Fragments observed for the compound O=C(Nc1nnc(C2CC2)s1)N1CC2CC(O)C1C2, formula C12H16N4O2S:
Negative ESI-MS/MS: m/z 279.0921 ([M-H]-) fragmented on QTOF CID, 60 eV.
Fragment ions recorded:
92.052 5
96.021 47
110.062 4
112.077 30
178.062 3
180.078 100
CCS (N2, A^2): 171.3
